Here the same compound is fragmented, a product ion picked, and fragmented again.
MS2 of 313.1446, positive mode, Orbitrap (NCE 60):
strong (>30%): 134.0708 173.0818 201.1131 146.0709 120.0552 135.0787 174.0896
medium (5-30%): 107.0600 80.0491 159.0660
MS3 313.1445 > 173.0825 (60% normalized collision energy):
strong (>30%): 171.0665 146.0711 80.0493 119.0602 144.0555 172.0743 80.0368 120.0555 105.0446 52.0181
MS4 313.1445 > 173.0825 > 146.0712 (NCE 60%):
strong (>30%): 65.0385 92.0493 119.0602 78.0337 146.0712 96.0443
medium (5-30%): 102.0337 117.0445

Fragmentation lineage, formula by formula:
C17H18FN4O+ -(C8H9FO)-> C9H9N4+ -(CHN)-> C8H8N3+
Name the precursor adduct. [M+H]+. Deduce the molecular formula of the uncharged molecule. C17H17FN4O. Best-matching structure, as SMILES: Fc1ccc(OCCNc2nccn3nc(C4CC4)cc23)cc1.
